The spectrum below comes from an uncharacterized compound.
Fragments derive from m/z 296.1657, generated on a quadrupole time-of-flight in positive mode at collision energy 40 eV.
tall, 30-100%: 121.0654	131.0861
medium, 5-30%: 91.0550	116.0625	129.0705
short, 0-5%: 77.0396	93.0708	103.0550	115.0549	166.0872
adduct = [M+H]+
formula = C19H21NO2
smiles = c1(C(C)C(=O)NC2CCCc3ccccc32)cccc(O)c1
